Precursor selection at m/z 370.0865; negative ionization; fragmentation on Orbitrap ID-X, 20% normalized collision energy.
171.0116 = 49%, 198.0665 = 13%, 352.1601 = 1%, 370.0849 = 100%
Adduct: [M-H]-
Formula: C18H17N3O4S
Precursor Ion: C18H16N3O4S-
Fragments: 198.0665 C11H8N3O-; 171.0116 C7H7O3S-
Class: Benzene and substituted derivatives / Benzenesulfonamides
Smiles: COc1ccc(S(=O)(=O)Nc2cccnc2Nc2ccc(O)cc2)cc1
